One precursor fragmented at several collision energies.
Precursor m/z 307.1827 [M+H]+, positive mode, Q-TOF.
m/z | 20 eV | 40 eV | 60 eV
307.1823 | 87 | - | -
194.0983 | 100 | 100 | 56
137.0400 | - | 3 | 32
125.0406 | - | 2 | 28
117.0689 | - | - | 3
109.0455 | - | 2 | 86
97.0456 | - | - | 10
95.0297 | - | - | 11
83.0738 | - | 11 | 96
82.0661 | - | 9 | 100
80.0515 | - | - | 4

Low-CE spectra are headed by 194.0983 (C11H13FNO+); high-CE spectra are headed by 82.0661 (C5H8N+).
1. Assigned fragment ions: 194.0983 C11H13FNO+; 137.0400 C8H6FO+; 125.0406 C7H6FO+; 109.0455 C7H6F+; 97.0456 C6H6F+; 95.0297 C6H4F+; 83.0738 C5H9N+; 82.0661 C5H8N+
2. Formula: C17H23FN2O2
3. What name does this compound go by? 2-[3-(3-fluorophenoxy)pyrrolidin-1-yl]-1-(piperidin-1-yl)ethan-1-one
4. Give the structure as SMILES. c1c(F)cccc1OC1CCN(CC(=O)N2CCCCC2)C1
